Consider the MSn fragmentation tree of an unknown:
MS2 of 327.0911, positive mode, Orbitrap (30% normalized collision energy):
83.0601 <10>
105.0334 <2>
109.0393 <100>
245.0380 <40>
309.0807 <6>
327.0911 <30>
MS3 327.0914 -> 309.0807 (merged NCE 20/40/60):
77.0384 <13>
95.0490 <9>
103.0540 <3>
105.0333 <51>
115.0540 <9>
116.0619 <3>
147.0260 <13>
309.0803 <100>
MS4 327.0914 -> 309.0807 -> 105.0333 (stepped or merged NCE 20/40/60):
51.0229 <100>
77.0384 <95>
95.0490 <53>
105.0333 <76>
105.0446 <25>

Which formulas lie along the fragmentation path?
C16H15N4O2S+ -(H2O)-> C16H13N4OS+
ADDUCT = [M+H]+
FORMULA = C16H14N4O2S
SMILES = CC(=O)c1sc(NC(=O)c2ccnn2C)nc1-c1ccccc1
